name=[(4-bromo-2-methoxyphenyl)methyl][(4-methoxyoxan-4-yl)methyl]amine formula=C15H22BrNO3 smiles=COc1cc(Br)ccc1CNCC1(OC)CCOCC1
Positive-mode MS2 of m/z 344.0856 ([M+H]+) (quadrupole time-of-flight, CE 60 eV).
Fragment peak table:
89.039  43 (C7H5+)
90.047  100 (C7H6+)
92.062  6 (C7H8+)
168.965  73 (C7H6Br+)
198.974  6 (C8H8BrO+)
Ion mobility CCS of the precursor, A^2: 174.1
